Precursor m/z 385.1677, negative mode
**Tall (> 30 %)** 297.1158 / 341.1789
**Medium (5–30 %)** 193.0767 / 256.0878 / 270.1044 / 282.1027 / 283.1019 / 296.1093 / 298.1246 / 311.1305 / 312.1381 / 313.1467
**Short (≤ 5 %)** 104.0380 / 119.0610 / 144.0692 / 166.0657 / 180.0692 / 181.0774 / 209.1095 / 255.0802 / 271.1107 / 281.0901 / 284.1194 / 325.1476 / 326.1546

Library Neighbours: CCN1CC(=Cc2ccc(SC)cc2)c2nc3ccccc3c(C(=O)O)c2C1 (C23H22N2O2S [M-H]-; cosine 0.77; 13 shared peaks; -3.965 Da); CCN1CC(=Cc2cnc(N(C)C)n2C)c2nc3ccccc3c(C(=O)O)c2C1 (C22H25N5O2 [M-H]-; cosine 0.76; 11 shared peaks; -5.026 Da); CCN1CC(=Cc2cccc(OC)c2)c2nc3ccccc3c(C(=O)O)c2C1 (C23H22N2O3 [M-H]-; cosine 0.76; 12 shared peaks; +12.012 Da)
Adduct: [M-H]-
Candidate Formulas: C16H28F2O8 (-0.6 ppm), C23H22N4O2 (+1.8 ppm), C13H26N10S2 (-8.7 ppm); 93 CHNOPSFCl formulas within 10 ppm
Formula: C23H22N4O2
Fragments: 341.1789 C22H21N4-, 313.1467 C20H17N4-, 311.1305 C20H15N4-, 297.1158 C19H13N4-, 282.1027 C19H12N3-, 270.1044 C18H12N3-, 256.0878 C17H10N3-, 193.0767 C13H9N2-
Rdbe: 15
Smiles: CCN1CC(=Cc2cc(C#N)n(C)c2C)c2nc3ccccc3c(C(=O)O)c2C1
Instrument: Bruker timsTOF Pro 2
Collision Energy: 40 eV
Ccs: 207.1
